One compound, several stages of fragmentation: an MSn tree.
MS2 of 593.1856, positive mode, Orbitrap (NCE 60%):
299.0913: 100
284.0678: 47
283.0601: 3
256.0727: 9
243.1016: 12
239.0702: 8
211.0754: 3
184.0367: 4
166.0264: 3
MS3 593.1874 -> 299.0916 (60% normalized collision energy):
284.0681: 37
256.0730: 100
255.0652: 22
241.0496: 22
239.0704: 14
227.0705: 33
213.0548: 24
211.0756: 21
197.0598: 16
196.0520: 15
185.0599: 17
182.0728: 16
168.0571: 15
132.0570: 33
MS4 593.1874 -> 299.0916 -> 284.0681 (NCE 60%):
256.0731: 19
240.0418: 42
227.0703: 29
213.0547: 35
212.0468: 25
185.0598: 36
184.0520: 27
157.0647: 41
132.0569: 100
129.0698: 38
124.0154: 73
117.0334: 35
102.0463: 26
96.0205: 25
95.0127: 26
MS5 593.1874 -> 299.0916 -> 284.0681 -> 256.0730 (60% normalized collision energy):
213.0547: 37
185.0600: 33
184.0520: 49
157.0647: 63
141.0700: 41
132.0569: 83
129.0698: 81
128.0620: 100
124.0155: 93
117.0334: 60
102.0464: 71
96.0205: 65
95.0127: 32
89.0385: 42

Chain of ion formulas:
C28H33O14+ -(C11H18O9)-> C17H15O5+ -(CH3)-> C16H12O5+ -(CO)-> C15H12O4+
Question: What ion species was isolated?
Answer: [M+H]+
Question: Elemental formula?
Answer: C28H32O14
Question: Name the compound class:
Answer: Phenylpropanoids and polyketides > Isoflavonoids > Isoflavonoid O-glycosides
Question: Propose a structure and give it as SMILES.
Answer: c1oc2cc(OC3OC(COC4OCC(O)(CO)C4O)C(O)C(O)C3O)c(OC)cc2c(=O)c1-c1ccc(OC)cc1
